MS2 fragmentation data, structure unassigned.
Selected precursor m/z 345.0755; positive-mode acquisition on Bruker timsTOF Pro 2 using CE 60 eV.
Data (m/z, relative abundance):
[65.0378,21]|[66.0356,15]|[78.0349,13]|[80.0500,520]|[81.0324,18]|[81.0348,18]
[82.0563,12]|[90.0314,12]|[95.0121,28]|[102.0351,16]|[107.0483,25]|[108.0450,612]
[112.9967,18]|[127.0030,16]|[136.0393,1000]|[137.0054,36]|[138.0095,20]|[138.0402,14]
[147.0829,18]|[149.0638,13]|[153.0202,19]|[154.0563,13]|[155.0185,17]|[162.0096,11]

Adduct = [M+H]+
Formula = C16H13ClN4O3
Smiles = Cc1ccc(C(=O)NCc2nc(-c3ccc(Cl)cc3)no2)c(=O)[nH]1
Name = N-{[3-(4-chlorophenyl)-1,2,4-oxadiazol-5-yl]methyl}-6-methyl-2-oxo-1,2-dihydropyridine-3-carboxamide
